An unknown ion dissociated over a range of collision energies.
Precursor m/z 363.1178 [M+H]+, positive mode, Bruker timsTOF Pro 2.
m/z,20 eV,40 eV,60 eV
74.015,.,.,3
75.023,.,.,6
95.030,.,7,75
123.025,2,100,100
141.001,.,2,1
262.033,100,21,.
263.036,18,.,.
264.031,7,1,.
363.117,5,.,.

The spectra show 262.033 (C13H9FNO2S+) as the strongest signal at low energy, with 123.025 (C7H4FO+) taking its place at high energy.
Q: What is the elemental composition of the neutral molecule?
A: C18H19FN2O3S
Q: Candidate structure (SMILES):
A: Cc1cc(NC(=O)c2cccc(F)c2)sc1C(=O)NCC1CCOC1
Q: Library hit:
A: 5-(3-fluorobenzamido)-3-methyl-N-[(oxolan-3-yl)methyl]thiophene-2-carboxamide
